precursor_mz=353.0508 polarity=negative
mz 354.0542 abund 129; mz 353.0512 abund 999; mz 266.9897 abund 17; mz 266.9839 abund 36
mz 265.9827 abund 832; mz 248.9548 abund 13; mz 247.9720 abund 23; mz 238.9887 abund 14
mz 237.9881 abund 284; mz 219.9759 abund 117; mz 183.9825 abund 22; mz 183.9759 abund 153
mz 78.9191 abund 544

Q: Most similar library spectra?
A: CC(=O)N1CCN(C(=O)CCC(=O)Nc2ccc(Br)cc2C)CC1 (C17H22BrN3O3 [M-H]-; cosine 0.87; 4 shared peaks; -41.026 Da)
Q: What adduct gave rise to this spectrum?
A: [M-H]-
Q: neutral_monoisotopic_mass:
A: 354.0579
Q: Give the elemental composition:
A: C15H19BrN2O3
Q: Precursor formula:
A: C15H18BrN2O3-
Q: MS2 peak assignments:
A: 265.9827 C11H9BrNO2-; 237.9881 C10H9BrNO-; 219.9759 C10H7BrN-; 183.9759 C7H7BrN-; 78.9191 Br-
Q: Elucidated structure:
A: Cc1cc(Br)ccc1NC(=O)CCC(=O)N1CCOCC1
Q: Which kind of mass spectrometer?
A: Bruker timsTOF Pro 2
Q: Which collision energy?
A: 20/40/60 eV combined
Q: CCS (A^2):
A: 175.2
